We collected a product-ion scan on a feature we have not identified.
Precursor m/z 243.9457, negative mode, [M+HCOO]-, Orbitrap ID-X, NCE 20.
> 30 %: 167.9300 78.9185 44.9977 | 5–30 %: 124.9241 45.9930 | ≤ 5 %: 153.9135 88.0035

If [M+HCOO]- is correct, the neutral compound is 243.9457 - 44.9982 = 198.9475 Da.
The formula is C3H6BrNO4 (-2.6 ppm, RDBE 1).
Taking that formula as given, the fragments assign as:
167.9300 C2H3BrNO3-, loss of C2H4O3
88.0035 C2H2NO3-, loss of C2H5BrO3
78.9185 Br-, loss of C4H7NO6; bromide
45.9930 NO2-, loss of C4H7BrO4
Class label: Organic nitro compounds
Here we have bronopol, C3H6BrNO4, whose SMILES is O=[N+]([O-])C(Br)(CO)CO.
